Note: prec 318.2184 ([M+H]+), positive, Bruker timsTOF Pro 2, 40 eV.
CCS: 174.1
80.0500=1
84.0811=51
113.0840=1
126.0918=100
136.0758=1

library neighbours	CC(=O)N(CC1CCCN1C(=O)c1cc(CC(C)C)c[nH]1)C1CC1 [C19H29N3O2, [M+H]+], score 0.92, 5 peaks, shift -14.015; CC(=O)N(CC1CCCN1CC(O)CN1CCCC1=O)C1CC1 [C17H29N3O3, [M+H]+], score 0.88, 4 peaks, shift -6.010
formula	C18H27N3O2
smiles	CCOc1cccc(CN2CCCC2CN(C(C)=O)C2CC2)n1
